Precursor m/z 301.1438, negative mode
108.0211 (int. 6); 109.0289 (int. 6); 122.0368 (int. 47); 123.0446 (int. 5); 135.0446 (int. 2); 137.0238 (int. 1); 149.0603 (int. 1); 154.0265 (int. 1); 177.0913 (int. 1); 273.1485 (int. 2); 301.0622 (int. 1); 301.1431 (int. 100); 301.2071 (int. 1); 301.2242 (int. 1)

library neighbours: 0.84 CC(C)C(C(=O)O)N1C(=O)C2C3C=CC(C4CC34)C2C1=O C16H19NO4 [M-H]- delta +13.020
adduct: [M-H]-
formula: C18H22O4
class: Dibenzylbutane lignans
np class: Shikimates and Phenylpropanoids > Lignans > Dibenzylbutane lignans
smiles: CC(Cc1ccc(O)c(O)c1)C(C)Cc1ccc(O)c(O)c1
name: Masoprocol
instrument: Orbitrap ID-X
collision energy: merged NCE 20/45/60
